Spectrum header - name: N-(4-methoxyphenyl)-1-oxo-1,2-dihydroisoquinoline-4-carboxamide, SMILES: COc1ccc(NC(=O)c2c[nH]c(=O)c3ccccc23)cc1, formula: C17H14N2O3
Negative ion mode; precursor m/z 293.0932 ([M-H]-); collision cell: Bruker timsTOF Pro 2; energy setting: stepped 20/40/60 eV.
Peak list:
mass:
107.038 144.045 171.032 278.070 293.094
I(rel):
12 100 5 24 93
ann:
[C6H5NO-] [C9H6NO-] [C10H5NO2-] [C16H10N2O3-] [C17H13N2O3-]
CCS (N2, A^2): 180.7
